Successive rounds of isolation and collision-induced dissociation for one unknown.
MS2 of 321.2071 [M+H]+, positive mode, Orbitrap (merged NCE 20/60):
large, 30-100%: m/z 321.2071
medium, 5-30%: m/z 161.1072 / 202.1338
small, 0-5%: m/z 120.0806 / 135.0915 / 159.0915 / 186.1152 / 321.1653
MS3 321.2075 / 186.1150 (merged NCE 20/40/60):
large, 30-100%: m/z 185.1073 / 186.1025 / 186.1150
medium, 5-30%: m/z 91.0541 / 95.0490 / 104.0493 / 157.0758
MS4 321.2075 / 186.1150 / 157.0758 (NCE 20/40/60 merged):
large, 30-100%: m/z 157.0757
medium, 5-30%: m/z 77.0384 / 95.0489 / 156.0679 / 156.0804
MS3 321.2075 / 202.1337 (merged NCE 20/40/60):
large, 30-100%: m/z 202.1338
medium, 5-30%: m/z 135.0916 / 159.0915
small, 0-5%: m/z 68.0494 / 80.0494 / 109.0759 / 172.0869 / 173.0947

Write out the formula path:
C20H25N4+, minus C8H11N2 gives C12H14N2+, minus C2H5 gives C10H9N2+
C20H25N4+, minus C8H9N gives C12H16N3+
1. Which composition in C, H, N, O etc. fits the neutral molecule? C20H24N4
2. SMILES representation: c1ccc(N2CCN(c3nc(C4CC4)nc4c3CCC4)CC2)cc1
